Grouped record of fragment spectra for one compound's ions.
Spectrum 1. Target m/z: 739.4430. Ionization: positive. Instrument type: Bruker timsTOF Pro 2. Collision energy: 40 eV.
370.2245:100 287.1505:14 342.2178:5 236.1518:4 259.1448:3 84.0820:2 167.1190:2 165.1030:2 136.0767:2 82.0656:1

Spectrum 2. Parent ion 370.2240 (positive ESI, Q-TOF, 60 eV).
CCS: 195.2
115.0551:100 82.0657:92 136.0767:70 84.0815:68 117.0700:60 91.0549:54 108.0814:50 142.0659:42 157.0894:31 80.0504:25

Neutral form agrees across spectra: 369.2179 from 739.4430 as [2M+H]+, 369.2167 from 370.2240 as [M+H]+.
What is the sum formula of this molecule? C20H27N5O2
Main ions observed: from the [2M+H]+ precursor, 370.2245 C20H28N5O2+, 287.1505 C15H19N4O2+, 236.1518 C11H18N5O+
What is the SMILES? Cc1c(C(=O)N2CCOC(C)(c3ccccc3)C2)nnn1C1CCNCC1
